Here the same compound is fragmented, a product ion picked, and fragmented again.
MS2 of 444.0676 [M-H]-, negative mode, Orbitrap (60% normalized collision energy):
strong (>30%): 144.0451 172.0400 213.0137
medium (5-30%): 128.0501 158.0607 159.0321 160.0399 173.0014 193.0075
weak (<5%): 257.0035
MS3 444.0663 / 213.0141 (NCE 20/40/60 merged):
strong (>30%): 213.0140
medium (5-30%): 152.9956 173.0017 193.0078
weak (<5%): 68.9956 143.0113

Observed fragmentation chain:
C20H12F6NO4-, minus C12H9NO4 gives C8H3F6-
Give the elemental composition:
C20H13F6NO4
Compound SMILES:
c1(C(F)(F)F)ccc(COc2ccc(C=C(C#N)C(=O)O)cc2OC)c(C(F)(F)F)c1
Name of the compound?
PROTAC ERRalpha ligand 2
